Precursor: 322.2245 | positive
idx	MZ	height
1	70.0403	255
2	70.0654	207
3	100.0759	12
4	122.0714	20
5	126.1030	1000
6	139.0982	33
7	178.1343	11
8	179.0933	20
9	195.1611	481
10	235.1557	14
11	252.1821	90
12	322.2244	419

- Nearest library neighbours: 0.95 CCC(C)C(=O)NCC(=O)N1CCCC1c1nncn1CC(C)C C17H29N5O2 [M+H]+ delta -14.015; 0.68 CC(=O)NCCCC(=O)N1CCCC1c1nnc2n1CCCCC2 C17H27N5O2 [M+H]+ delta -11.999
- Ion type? [M+H]+
- What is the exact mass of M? 321.2165
- Elemental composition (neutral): C16H27N5O2
- Assign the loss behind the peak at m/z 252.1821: C4H6O
- Key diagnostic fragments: 70.0654 = pyrrolinium (proline/pyrrolidine immonium)
- Which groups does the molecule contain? amide, pyrrolidine
- Connectivity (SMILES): n1ncn(CC(C)C)c1C1CCCN1C(=O)CNC(=O)CCC
- Structure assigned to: N-(2-{2-[4-(2-methylpropyl)-4H-1,2,4-triazol-3-yl]pyrrolidin-1-yl}-2-oxoethyl)butanamide
- Instrument: Bruker timsTOF Pro 2
- Which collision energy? 20/40/60 eV combined
- CCS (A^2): 174.9
